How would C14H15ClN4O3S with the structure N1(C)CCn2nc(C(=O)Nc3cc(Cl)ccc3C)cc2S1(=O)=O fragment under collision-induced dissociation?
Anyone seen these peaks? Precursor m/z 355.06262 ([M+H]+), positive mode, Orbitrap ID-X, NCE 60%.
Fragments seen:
232.03900 100
214.02863 11 C7H8N3O3S+
192.99126 16
161.00127 11
96.97395 14
73.05190 7
72.97386 9
72.04403 12
68.97903 11
65.00185 13
57.05703 44 C3H7N+
56.04921 15 C3H6N+
53.03835 14
